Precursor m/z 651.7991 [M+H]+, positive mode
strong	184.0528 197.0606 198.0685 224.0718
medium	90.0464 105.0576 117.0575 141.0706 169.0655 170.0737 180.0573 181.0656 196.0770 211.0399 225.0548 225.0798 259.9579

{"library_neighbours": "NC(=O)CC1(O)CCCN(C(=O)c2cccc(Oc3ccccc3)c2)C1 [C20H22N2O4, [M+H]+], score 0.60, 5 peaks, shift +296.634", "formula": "C15H12I3NO4", "fragments": "259.9579 C8H7INO+", "class": "Carboxylic acids and derivatives / Amino acids, peptides, and analogues", "np_class": "Amino acids and Peptides; Small peptides; Aminoacids", "smiles": "c1(O)ccc(Oc2c(I)cc(CC(N)C(=O)O)cc2I)cc1I", "name": "liothyronine", "main_genus": "Homo", "instrument": "Orbitrap ID-X", "collision_energy": "60% (normalized)"}
